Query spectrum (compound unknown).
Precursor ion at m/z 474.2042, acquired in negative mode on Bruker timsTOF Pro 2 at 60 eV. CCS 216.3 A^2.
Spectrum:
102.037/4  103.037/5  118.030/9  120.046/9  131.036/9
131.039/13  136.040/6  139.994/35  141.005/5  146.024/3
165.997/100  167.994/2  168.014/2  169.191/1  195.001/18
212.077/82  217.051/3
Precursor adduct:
[M+HCOO]-
What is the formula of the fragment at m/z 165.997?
C7H4NO2S-
Precursor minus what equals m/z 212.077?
C14H18N2O3
Which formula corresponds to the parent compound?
C23H31N3O3S
Candidate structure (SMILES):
CC(C)N(C)S(=O)(=O)c1ccc(CNC(=O)N2CC(C)(C)C2c2ccccc2)cc1
